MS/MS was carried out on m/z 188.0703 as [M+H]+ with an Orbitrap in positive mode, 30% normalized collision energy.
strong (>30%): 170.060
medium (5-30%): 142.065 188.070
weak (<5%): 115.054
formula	C11H9NO2
smiles	Cc1ccc2cccc(C(=O)O)c2n1
name	2-methylquinoline-8-carboxylic Acid
